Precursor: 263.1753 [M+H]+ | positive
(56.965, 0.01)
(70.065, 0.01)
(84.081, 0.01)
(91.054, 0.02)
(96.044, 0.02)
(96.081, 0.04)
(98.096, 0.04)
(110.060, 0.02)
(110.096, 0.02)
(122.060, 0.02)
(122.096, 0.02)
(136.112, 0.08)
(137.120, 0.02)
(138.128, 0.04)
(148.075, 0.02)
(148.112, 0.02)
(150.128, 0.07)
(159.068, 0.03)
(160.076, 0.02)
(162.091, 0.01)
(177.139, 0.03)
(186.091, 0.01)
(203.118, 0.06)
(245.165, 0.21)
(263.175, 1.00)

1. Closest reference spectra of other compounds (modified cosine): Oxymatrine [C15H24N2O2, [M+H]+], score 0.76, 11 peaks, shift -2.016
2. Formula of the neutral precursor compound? C15H22N2O2
3. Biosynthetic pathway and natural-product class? Alkaloids; Lysine alkaloids; Quinolizidine alkaloids
4. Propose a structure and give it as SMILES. O=C1C=CCC2C3CCC[N+]4([O-])CCCC(CN12)C34
5. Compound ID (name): Oxysophocarpine
6. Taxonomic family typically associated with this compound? Fabaceae
7. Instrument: Orbitrap ID-X
8. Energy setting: NCE 20/45/60 merged
